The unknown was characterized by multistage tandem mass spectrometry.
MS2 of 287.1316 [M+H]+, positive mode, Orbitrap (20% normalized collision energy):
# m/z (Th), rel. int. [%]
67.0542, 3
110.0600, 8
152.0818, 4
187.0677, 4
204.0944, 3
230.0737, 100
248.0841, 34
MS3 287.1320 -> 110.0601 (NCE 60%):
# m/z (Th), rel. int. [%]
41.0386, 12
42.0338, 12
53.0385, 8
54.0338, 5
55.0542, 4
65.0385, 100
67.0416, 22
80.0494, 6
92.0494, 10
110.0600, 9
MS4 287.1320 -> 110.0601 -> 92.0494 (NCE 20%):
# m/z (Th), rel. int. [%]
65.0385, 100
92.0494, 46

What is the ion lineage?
C12H17F2N4O2+ -(C6H9F2N3O)-> C6H8NO+ -(H2O)-> C6H6N+
Formula	C12H16F2N4O2
Smiles	C1(c2noc(C(F)F)n2)CCN(C(=O)NC2CC2)CC1
